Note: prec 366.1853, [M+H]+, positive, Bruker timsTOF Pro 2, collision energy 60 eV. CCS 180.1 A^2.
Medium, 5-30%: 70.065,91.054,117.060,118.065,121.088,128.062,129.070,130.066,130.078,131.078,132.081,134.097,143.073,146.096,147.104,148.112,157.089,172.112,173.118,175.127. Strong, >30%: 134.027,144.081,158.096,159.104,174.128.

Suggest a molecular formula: C18H27N3O3S. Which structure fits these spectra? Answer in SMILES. CN(C)c1cccc(C2CCCN2C(=O)CCN2CCCS2(=O)=O)c1.
